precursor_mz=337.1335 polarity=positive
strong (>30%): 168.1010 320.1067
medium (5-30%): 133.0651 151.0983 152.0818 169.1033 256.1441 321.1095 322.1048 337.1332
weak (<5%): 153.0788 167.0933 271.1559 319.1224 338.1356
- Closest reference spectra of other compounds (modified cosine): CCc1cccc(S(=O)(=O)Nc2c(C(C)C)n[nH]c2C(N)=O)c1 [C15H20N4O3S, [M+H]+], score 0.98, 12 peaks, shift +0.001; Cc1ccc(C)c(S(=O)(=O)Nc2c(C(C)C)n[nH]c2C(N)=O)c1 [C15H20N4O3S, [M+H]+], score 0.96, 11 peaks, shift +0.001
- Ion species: [M+H]+
- Provide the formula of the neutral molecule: C15H20N4O3S
- Inferred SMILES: c1(C(N)=O)[nH]nc(C(C)C)c1NS(=O)(=O)c1ccc(C)c(C)c1
- Instrument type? Bruker timsTOF Pro 2
- CE: 20 eV
- Collision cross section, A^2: 173.6
